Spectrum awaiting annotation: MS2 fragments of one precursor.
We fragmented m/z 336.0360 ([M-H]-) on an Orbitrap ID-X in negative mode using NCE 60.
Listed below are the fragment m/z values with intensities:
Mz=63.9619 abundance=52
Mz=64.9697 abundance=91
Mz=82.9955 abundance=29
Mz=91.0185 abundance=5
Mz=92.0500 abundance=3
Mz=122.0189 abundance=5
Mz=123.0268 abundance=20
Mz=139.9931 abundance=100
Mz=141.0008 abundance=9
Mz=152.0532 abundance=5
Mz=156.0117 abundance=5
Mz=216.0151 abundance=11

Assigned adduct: [M-H]-. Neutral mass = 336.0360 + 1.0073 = 337.0433 Da.
50 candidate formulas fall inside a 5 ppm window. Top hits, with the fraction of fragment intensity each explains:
C10H16ClN5O2S2 -0.4 ppm, 100%
C10H15F4NO3S2 +1.0 ppm, 99%
C15H15NO4S2 -2.9 ppm, 100%
C13H9F2N5O2S -3.6 ppm, 99%
Fragment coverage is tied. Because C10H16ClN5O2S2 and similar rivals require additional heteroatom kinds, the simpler C15H15NO4S2 is chosen (-2.9 ppm; RDBE 9).
With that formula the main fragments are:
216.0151 C8H10NO2S2-, loss of C7H4O2
141.0008 C6H5O2S-, loss of C9H9NO2S
139.9931 C6H4O2S-, loss of C9H10NO2S
123.0268 C7H7S-, loss of C8H7NO4S
82.9955 C4H3S-, loss of C11H11NO4S
64.9697 HO2S-, loss of C15H13NO2S
63.9619 O2S-, loss of C15H14NO2S
Fragment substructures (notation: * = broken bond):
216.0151 *S(=O)(=O)N1CCCC1c1ccsc1
141.0008 *c1ccc(S(*)(=O)=O)cc1
139.9931 *c1ccc(S(*)(=O)=O)cc1
123.0268 *CCC(*)c1ccsc1
Answer: C15H15NO4S2, C1CCC(c2ccsc2)N1S(=O)(=O)c1ccc(C(=O)O)cc1
